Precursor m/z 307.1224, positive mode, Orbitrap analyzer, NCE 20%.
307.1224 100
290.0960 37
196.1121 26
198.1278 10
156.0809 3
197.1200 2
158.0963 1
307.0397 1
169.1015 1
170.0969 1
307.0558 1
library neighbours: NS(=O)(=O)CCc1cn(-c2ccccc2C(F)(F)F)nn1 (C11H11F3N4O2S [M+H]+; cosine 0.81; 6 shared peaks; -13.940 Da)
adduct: [M+H]+
neutral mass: 306.1150
formula: C14H18N4O2S
precursor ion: C14H19N4O2S+
fragments: 290.0960 C14H16N3O2S+
smiles: NS(=O)(=O)CCc1cn(-c2cccc3c2CCCC3)nn1
